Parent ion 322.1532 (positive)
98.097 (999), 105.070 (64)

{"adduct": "[M+Na]+", "neutral_mass": "299.1634", "formula": "C17H21N3O2", "smiles": "Cc1cccc(CC(=O)N2CCCCCC2c2ncon2)c1", "instrument": "Bruker timsTOF Pro 2", "collision_energy": "40 eV", "ccs": "172.6"}
